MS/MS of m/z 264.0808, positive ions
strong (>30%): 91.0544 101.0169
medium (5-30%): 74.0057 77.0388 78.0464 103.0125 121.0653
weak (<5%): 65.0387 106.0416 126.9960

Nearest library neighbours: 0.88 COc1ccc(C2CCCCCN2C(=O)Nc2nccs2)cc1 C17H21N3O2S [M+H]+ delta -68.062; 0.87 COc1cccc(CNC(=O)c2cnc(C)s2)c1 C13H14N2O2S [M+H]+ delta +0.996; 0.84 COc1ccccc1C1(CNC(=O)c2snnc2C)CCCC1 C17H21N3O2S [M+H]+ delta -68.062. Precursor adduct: [M+H]+. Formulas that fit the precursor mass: C7H16F3N3S2 (-1.0 ppm), C12H13N3O2S (+2.6 ppm), C17H10FNO (-4.3 ppm), C6H16Cl2FN5O (+7.3 ppm); 30 CHNOPSFCl formulas within 10 ppm. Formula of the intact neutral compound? C12H13N3O2S. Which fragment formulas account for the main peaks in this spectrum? 101.0169 C3H5N2S+, 91.0544 C7H7+, 78.0464 C6H6+. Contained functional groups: methoxy; urea; benzene ring; thiazole. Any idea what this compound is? 1-[(3-methoxyphenyl)methyl]-3-(1,3-thiazol-2-yl)urea. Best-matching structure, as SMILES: c1csc(NC(=O)NCc2cccc(OC)c2)n1. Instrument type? Bruker timsTOF Pro 2. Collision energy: 60 eV. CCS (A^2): 155.4.
